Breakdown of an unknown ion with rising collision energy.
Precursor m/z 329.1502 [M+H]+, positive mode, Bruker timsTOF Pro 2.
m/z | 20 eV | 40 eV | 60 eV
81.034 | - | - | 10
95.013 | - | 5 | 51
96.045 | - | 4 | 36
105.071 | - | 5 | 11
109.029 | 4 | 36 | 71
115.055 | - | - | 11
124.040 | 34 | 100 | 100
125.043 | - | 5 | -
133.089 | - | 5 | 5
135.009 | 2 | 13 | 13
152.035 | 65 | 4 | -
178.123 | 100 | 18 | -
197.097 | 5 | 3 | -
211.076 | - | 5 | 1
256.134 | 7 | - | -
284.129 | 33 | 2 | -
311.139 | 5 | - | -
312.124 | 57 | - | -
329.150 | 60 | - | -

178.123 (C11H16NO+) is most intense at low collision energy but is overtaken by 124.040 (C6H6NO2+) at high collision energy.
Question: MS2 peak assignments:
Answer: 312.124 C18H18NO4+; 284.129 C17H18NO3+; 178.123 C11H16NO+; 152.035 C7H6NO3+; 135.009 C7H3O3+; 124.040 C6H6NO2+; 115.055 C9H7+; 109.029 C6H5O2+
Question: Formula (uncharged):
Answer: C18H20N2O4
Question: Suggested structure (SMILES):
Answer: Cc1ccccc1C1CN(C(=O)c2ccoc2CC(N)=O)CCO1
